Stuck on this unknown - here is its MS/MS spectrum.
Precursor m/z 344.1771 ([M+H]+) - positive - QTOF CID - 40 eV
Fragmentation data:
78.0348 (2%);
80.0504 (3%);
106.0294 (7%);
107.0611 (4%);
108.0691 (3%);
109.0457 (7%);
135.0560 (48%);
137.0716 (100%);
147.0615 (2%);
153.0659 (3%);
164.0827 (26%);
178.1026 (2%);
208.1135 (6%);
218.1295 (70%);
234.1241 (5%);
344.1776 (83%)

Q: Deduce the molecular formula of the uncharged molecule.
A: C19H22FN3O2
Q: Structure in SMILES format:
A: CNc1ccc(C(=O)N2CCC(CO)(Cc3ccc(F)cc3)C2)cn1
Q: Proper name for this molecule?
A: {3-[(4-fluorophenyl)methyl]-1-[6-(methylamino)pyridine-3-carbonyl]pyrrolidin-3-yl}methanol
